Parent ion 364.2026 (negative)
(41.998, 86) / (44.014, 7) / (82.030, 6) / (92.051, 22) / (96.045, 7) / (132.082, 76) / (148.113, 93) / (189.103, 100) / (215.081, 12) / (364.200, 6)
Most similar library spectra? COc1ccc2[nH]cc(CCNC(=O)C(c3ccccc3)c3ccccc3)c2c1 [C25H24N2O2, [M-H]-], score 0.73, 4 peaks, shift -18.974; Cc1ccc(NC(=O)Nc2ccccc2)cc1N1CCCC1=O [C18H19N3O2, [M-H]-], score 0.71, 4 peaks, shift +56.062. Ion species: [M-H]-. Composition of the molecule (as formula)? C22H27N3O2. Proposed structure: CC(C)(C)c1ccc(NC(=O)NCC2CC(=O)N(c3ccccc3)C2)cc1. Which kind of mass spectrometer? Orbitrap ID-X, MSn scans merged into one pseudo-MS2. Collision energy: merged NCE 15/20/40/60.
